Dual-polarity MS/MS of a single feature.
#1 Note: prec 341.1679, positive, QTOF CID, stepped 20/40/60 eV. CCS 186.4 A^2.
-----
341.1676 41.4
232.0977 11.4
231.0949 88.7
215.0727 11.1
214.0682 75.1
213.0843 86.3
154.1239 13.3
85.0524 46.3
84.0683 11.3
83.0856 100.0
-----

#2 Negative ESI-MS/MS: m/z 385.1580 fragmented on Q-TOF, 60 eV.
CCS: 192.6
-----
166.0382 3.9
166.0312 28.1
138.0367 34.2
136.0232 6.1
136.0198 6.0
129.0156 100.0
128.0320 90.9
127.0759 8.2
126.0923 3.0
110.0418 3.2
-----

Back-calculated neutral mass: 340.1606 from 341.1679 as [M+H]+; 340.1598 from 385.1580 as [M+HCOO]-.
Based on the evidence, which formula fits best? C17H22F2N2O3
Product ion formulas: from the [M+H]+ precursor, 231.0949 C10H13F2N2O2+; 214.0682 C10H10F2NO2+; 213.0843 C10H11F2N2O+; 85.0524 C4H7NO+; 83.0856 C6H11+
Any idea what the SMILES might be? O=C(COc1cc(F)ccc1F)NCCNC(=O)C1CCCCC1
